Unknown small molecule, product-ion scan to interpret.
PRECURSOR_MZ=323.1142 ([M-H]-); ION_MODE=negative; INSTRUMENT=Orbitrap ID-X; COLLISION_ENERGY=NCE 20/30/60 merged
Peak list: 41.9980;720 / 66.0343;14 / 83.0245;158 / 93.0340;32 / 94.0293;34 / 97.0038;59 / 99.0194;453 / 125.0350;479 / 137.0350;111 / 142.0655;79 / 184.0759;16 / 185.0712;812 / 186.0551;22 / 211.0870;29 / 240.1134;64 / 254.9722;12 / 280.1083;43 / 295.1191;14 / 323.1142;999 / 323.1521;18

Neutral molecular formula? C17H16N4O3. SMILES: O=C(c1ccc(-n2cccc2)cc1)N1CC(N2C(=O)CNC2=O)C1.
